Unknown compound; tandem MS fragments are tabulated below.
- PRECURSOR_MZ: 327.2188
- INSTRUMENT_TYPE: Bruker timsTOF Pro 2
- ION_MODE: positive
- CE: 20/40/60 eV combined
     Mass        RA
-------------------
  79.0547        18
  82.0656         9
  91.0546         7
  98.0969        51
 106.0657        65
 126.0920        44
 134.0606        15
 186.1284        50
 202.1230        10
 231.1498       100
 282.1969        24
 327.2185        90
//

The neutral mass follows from [M+H]+ as 327.2188 - 1.0073 = 326.2115 Da.
The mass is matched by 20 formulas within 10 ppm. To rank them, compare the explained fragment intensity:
C19H26N4O +2.6 ppm, 100%
C12H23FN10 +7.4 ppm, 79%
C9H24F2N10O +3.9 ppm, 73%
C12H23FN10 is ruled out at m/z 126.0920, a fragment that C19H26N4O explains as C7H12NO+.
Formula C19H26N4O matches the most product ion signal (+2.6 ppm, 9 rings plus double bonds).
Observed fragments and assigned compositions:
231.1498 C14H19N2O+, loss of C5H8N2
186.1284 C13H16N+, loss of C6H11N3O
126.0920 C7H12NO+, loss of C12H15N3
106.0657 C7H8N+, loss of C12H19N3O
98.0969 C6H12N+, loss of C13H15N3O
Which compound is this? 2-{2-[(3,5-dimethyl-1H-pyrazol-1-yl)methyl]piperidin-1-yl}-2-phenylacetamide, C19H26N4O, SMILES Cc1cc(C)n(CC2CCCCN2C(C(N)=O)c2ccccc2)n1.
